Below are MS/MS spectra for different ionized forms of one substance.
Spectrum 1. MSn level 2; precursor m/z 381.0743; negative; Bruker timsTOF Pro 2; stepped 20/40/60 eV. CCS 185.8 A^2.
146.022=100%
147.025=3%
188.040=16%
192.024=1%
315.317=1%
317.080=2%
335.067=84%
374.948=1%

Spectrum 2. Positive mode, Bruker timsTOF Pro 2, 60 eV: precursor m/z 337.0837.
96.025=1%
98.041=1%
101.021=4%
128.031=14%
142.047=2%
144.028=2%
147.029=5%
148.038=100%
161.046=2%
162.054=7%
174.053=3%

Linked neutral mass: 336.0761 from 381.0743 as [M+HCOO]-; 336.0764 from 337.0837 as [M+H]+
FORMULA: C13H15F3N2O3S
FRAGMENTS: from the [M+HCOO]- precursor, 335.067 C13H14F3N2O3S-, 146.022 C6H3F3N-
SMILES: C(F)(F)(F)c1cnccc1C(=O)N1CCS(=O)(=O)CC(C)C1
